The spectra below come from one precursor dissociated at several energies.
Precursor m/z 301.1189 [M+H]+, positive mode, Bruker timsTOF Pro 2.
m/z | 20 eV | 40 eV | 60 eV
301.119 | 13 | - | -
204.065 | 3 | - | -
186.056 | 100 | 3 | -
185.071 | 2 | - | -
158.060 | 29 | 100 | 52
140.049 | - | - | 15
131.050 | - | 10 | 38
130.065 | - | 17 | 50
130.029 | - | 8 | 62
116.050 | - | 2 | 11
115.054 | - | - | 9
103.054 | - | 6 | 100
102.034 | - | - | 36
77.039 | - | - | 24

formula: C16H16N2O4
smiles: Cc1c(C(=O)NC2CC(C(=O)O)C2)[nH]c(=O)c2ccccc12
